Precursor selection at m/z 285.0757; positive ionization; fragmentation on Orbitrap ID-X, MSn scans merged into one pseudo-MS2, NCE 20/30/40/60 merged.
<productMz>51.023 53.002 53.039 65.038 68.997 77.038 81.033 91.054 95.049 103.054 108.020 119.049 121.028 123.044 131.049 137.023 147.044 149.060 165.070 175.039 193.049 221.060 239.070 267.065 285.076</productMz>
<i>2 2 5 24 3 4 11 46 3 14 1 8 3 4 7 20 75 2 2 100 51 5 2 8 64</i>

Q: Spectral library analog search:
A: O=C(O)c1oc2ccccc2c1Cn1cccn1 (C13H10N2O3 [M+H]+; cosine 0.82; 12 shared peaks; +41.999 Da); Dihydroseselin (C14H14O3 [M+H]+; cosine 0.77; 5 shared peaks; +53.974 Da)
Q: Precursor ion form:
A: [M+H]+
Q: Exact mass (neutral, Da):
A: 284.0685
Q: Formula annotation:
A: C16H12O5
Q: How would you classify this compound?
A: Homoisoflavonoids
Q: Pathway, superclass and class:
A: Shikimates and Phenylpropanoids > Flavonoids
Q: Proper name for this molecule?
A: Sappanone a
Q: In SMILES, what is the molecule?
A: O=C1C(=Cc2ccc(O)c(O)c2)COc2cc(O)ccc21
Q: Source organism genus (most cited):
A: Biancaea
